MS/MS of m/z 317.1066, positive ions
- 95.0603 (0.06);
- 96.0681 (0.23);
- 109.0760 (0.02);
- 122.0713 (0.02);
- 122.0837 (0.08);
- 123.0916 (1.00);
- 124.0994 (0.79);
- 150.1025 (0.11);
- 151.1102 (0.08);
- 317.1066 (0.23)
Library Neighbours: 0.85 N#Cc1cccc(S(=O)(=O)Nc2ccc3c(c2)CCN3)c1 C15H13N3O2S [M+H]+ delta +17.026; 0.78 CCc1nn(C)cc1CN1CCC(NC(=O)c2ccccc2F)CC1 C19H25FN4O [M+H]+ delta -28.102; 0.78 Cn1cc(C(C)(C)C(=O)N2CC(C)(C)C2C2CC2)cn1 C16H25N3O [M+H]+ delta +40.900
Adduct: [M+H]+
Neutral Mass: 316.0994
Candidate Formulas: C15H16N4O2S (-0.2 ppm), C14H18ClFN2O3 (+1.0 ppm), C7H18ClFN8OS (-1.1 ppm), C15H13F5N2 (-1.8 ppm), C10H11F3N8O (-4.6 ppm); 29 CHNOPSFCl formulas within 5 ppm
Formula: C15H16N4O2S
Precursor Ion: C15H17N4O2S+
Fragments: 150.1025 C8H12N3+; 124.0994 C7H12N2+; 123.0916 C7H11N2+; 122.0837 C7H10N2+; 96.0681 C5H8N2+
Groups: nitrile; sulfonamide; benzene ring; imidazole
Smiles: CCn1cnc2c1CN(S(=O)(=O)c1ccc(C#N)cc1)CC2
Name: 4-({3-ETHYL-3H,4H,5H,6H,7H-IMIDAZO[4,5-C]PYRIDIN-5-YL}SULFONYL)BENZONITRILE
Instrument: Orbitrap ID-X
Collision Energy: NCE 45%
